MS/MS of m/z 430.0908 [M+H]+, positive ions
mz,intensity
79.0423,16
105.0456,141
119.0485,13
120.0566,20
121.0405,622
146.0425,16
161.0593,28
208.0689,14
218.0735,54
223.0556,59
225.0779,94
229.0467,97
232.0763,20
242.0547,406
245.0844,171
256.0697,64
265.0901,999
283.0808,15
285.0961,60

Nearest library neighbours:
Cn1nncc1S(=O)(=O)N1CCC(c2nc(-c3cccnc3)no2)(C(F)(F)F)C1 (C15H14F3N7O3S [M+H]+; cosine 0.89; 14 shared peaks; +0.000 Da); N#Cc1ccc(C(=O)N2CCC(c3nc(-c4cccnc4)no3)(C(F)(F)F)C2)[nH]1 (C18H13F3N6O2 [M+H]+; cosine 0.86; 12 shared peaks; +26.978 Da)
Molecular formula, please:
C15H14F3N7O3S
Which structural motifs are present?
sulfonamide; pyridine; pyrrolidine; trifluoromethyl
2D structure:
Cn1nncc1S(=O)(=O)N1CCC(c2nc(-c3ccncc3)no2)(C(F)(F)F)C1
Which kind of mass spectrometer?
Bruker timsTOF Pro 2
Which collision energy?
60 eV
CCS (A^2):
185.9
